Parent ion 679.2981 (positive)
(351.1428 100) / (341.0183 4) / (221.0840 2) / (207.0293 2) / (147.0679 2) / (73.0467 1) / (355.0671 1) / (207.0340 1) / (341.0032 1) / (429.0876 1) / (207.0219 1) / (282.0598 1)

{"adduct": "[2M+Na]+", "neutral_mass": "328.1535", "formula": "C17H20N4O3", "rdbe": "10", "smiles": "O=C(Nc1cnn(CC2CCCO2)c1)NC1COc2ccccc21", "instrument": "Bruker timsTOF Pro 2", "collision_energy": "stepped 20/40/60 eV", "ccs": "243.2"}
